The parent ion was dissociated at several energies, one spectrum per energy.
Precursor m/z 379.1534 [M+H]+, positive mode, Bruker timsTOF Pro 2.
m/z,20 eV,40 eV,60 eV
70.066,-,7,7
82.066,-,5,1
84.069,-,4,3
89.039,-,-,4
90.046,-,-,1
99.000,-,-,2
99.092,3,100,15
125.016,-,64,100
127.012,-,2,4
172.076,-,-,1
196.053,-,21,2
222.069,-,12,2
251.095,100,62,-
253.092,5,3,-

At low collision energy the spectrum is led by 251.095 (C13H16ClN2O+); at high energy, 125.016 (C7H6Cl+) takes over.
Q: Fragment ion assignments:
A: 251.095 C13H16ClN2O+; 222.069 C12H13ClNO+; 196.053 C10H11ClNO+; 125.016 C7H6Cl+; 99.092 C5H11N2+
Q: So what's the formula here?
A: C18H23ClN4O3
Q: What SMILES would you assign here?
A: COC(C)c1noc(CN2CCN(C(=O)Cc3ccccc3Cl)CC2)n1
